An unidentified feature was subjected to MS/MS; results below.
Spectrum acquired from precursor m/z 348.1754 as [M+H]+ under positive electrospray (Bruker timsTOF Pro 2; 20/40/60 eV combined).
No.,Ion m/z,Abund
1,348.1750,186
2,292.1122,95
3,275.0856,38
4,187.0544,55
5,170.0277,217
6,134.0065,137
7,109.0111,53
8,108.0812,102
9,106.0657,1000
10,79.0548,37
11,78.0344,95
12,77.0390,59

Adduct [M+H]+ -> M = 348.1754 - 1.0073 = 347.1681 Da
At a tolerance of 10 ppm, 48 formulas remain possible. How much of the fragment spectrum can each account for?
C15H26FN3O3S +0.7 ppm, 86%
C18H25N3O2S +4.0 ppm, 100%
C15H29N3O2S2 -5.7 ppm, 86%
C13H23F2N7S -6.5 ppm, 93%
The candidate C18H25N3O2S wins on explained fragment intensity; error +4.0 ppm, RDBE 8.
Sub-formulas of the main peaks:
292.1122 C14H18N3O2S+, loss of butene (C4H8)
170.0277 C7H8NO2S+, loss of C11H18N2
109.0111 C6H5S+, loss of C12H21N3O2
108.0812 C7H10N+, loss of C11H16N2O2S
106.0657 C7H8N+, loss of C11H18N2O2S
78.0344 C5H4N+, loss of C13H22N2O2S
77.0390 C6H5+, loss of C12H21N3O2S; phenyl
Fragments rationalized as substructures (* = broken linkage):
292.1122 *NS(=O)(=O)c1ccccc1CNC(C)c1cccnc1
108.0812 *C(C)c1cccnc1
106.0657 *C(C)c1cccnc1
78.0344 *c1cccnc1
Verdict: c1cccc(S(=O)(=O)NC(C)(C)C)c1CNC(C)c1cccnc1 (formula C18H25N3O2S).
